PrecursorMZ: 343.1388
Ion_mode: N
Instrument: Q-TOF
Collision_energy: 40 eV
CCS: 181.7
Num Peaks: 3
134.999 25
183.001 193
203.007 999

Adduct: [M-H]-. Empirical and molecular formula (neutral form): C15H19F3N4O2. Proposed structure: CN1CCC2(CC1)CCN2C(=O)Nc1cc(C(F)(F)F)c[nH]c1=O.
